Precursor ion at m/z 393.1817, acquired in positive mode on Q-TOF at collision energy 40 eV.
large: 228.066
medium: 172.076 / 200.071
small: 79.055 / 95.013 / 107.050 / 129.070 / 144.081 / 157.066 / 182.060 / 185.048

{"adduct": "[M+H]+", "formula": "C23H24N2O4", "groups": "amide; phenol; benzene ring; furan", "smiles": "Cc1ccc(C(=O)Nc2cc(C(C)(C)C)ccc2O)cc1NC(=O)c1ccco1"}
